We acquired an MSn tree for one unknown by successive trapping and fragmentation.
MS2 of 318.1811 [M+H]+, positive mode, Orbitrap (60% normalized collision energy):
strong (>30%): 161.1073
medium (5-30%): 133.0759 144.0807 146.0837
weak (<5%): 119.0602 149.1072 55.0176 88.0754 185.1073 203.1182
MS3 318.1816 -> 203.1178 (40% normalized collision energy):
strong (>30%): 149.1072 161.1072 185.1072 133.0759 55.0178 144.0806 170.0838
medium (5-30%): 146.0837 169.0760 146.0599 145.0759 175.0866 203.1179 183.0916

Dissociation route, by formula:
C17H24N3O3+ -(C5H9NO2)-> C12H15N2O+
{"formula": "C17H23N3O3", "smiles": "CC1(C)Nc2ccccc2N(CCC(=O)N2CCOCC2)C1=O", "name": "3,3-dimethyl-1-[3-(4-morpholinyl)-3-oxopropyl]-3,4-dihydro-2(1H)-quinoxalinone"}
